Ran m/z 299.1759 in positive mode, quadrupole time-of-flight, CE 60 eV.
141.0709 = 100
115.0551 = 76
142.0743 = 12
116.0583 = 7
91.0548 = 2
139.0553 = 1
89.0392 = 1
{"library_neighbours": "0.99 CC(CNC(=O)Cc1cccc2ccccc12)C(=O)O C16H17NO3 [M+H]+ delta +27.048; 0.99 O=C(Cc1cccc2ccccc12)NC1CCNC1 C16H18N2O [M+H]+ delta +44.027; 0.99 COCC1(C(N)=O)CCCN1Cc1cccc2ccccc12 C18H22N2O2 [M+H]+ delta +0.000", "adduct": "[M+H]+", "formula": "C18H22N2O2", "groups": "amide, methoxy, tertiary amine, benzene ring, pyrrolidine", "smiles": "COCC1(C(N)=O)CCCN1Cc1ccc2ccccc2c1"}
